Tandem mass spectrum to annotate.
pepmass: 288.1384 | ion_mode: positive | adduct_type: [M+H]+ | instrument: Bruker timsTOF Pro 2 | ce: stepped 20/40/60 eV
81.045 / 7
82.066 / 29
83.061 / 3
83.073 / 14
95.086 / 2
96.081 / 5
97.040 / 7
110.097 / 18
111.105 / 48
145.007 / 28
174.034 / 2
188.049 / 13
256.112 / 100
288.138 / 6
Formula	C12H21N3O3S
Name	4-(methoxymethyl)-1-[(1-methyl-1H-pyrazol-5-yl)sulfonyl]azepane
Smiles	COCC1CCCN(S(=O)(=O)c2ccnn2C)CC1
